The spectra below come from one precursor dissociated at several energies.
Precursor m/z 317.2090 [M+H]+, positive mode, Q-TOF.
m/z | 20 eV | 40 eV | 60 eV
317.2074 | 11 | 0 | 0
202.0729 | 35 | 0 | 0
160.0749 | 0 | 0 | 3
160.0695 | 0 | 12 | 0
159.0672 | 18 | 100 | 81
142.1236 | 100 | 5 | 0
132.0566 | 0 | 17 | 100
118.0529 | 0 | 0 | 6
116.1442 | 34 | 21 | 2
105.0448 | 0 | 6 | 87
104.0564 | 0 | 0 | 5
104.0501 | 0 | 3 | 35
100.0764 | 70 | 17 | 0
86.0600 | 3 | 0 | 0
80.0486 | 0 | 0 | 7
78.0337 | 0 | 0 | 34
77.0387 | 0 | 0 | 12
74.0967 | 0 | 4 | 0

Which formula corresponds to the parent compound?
C16H24N6O
Compound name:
3-(2-methylpropyl)-3-(propan-2-yl)-1-{[2-(1H-1,2,4-triazol-1-yl)pyridin-3-yl]methyl}urea
Q: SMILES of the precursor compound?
CC(C)CN(C(=O)NCc1cccnc1-n1cncn1)C(C)C
